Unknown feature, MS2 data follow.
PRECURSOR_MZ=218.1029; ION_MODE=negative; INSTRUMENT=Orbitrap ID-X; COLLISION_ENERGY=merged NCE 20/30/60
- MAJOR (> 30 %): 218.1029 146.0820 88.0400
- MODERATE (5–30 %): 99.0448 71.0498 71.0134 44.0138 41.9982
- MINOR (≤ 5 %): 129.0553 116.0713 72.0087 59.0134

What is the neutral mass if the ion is [M-H]-? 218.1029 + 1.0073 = 219.1102 Da.
Filtering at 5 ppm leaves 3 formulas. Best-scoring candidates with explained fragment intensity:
C9H17NO5 -2.3 ppm, 100%
C5H13F4N5 -2.4 ppm, 0%
C10H18FNOS +3.9 ppm, 22%
Flag: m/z 88.0400 has no C10H18FNOS-derived formula; C9H17NO5 gives C3H6NO2-.
Scoring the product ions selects C9H17NO5 (mass error -2.3 ppm, RDBE 2).
Consistent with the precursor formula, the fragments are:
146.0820 C6H12NO3-, loss of C3H4O2
116.0713 C5H10NO2-, loss of C4H6O3
99.0448 C5H7O2-, loss of C4H9NO3
88.0400 C3H6NO2-, loss of C6H10O3
71.0498 C4H7O-, loss of C5H9NO4
71.0134 C3H3O2-, loss of C6H13NO3
44.0138 CH2NO-, loss of C8H14O4
41.9982 CNO-, loss of C8H16O4; cyanate
Structural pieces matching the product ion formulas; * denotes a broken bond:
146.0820 *NC(=O)C(O)C(C)(C)CO
116.0713 *NC(=O)C(O)C(*)(C)C
99.0448 *C(=O)C(O)C(*)(C)C
88.0400 *NCCC(=O)O
NP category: Amino acids and Peptides; Small peptides; Dipeptides
Occurs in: Caenorhabditis elegans
Identity: pantothenic acid, C9H17NO5, structure CC(C)(CO)C(O)C(=O)NCCC(=O)O.
